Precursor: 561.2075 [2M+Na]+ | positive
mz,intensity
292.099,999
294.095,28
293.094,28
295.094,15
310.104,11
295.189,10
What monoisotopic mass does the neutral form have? 269.1086. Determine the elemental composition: C13H19NO3S. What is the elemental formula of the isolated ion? C26H38N2NaO6S2+. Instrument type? Bruker timsTOF Pro 2. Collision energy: 40 eV. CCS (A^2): 242.1.
